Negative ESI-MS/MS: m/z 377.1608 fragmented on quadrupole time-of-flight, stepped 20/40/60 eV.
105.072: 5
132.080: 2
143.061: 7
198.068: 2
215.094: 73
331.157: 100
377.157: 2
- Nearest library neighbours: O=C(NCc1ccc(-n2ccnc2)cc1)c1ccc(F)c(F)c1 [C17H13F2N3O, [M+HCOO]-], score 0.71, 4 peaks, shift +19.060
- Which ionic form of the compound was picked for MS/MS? [M+HCOO]-
- What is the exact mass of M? 332.1637
- Candidate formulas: C20H20N4O (-3.4 ppm), C12H27ClF2N4S (+3.9 ppm), C23H24S (+8.2 ppm), C16H28O5S (-9.5 ppm), C12H24F4N4S (-9.6 ppm); 45 CHNOPSFCl formulas within 10 ppm
- Give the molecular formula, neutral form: C20H20N4O
- What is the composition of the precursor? C21H21N4O3-
- What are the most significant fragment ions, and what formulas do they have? 331.157 C20H19N4O-; 215.094 C11H11N4O-; 143.061 C9H7N2-; 105.072 C8H9-
- Neutral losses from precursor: CH2O2 (formic acid from the adduct) to 331.157
- Calc. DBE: 13
- Any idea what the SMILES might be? O=C(NCc1ccc(-n2ccnc2)cc1)NCC1Cc2ccccc21
- What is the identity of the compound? 3-({bicyclo[4.2.0]octa-1,3,5-trien-7-yl}methyl)-1-{[4-(1H-imidazol-1-yl)phenyl]methyl}urea
